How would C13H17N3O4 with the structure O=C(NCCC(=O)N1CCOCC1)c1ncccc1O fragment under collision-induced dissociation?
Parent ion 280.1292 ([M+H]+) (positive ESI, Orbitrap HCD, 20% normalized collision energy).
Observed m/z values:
strong (>30%): 193.061
medium (5-30%): 55.018 88.076 139.050 151.050 280.129
weak (<5%): 142.086 159.113
